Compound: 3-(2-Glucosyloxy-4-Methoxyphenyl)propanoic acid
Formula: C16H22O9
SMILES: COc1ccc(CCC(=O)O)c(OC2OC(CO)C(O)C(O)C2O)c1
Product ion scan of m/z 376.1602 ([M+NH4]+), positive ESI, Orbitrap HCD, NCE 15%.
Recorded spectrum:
strong (>30%): 197.0811 [C10H13O4+]
medium (5-30%): 137.0599 [C8H9O2+] 179.0706 [C10H11O3+]
